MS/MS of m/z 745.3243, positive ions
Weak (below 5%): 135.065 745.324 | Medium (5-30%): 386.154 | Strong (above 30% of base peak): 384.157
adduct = [2M+Na]+
formula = C18H24ClN5O
smiles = CN(Cc1nnc[nH]1)C(=O)NC1CCCCCC1c1ccc(Cl)cc1
name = 1-[2-(4-chlorophenyl)cycloheptyl]-3-methyl-3-[(4H-1,2,4-triazol-3-yl)methyl]urea
instrument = Bruker timsTOF Pro 2
collision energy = 20/40/60 eV combined
ccs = 258.1
